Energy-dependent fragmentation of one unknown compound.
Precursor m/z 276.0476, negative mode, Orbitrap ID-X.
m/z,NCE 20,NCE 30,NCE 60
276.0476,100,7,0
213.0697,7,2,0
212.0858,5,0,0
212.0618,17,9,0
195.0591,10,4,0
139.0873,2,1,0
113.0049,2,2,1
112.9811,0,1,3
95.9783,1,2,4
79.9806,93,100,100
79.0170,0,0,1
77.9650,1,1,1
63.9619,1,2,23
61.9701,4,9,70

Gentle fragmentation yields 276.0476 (C9H14N3O3S2-) as the main ion, while stronger fragmentation makes 79.9806 (H2NO2S-) the main ion.
adduct	[M-H]-
fragments	79.9806 H2NO2S-, 63.9619 O2S-, 61.9701 NOS-
formula	C9H15N3O3S2
smiles	NS(=O)(=O)c1cnc(NC2CCCC(O)C2)s1
